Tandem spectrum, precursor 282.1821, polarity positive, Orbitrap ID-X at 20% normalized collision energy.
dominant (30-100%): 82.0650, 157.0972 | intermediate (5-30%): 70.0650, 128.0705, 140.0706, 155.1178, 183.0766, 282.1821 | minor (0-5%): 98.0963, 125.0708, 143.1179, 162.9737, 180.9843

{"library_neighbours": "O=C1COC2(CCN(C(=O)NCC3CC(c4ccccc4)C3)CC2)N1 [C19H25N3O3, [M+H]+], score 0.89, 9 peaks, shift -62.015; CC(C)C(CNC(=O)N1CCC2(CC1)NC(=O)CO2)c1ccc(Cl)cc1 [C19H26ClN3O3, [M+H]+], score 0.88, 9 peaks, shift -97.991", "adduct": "[M+H]+", "candidate_formulas": "C12H28NO4P (-2.7 ppm), C14H23N3O3 (+3.1 ppm), C13H28ClNO3 (-3.4 ppm); 5 CHNOPSFCl formulas within 5 ppm", "formula": "C14H23N3O3", "fragments": "157.0972 C7H13N2O2+, 140.0706 C7H10NO2+, 128.0705 C6H10NO2+, 82.0650 C5H8N+, 70.0650 C4H8N+", "smiles": "C1CC2(CCN1C(=O)NC1CCCCC1)NC(=O)CO2"}
